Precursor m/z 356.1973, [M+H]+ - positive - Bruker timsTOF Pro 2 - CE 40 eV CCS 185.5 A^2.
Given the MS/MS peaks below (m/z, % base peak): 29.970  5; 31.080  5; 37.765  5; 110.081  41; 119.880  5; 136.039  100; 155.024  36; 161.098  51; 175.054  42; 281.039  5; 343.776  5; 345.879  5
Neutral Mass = 355.1896
Precursor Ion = C20H26N3O3+
Fragments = 161.098 C11H13O+; 155.024 C9H3N2O+; 136.039 C7H6NO2+
Formula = C20H25N3O3
Rdbe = 10
Groups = amide; phenol; tertiary amine; benzene ring; pyridine; morpholine
Smiles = Cc1cc(O)nc(C(=O)N(C)CC2OCCN(C)C2c2ccccc2)c1
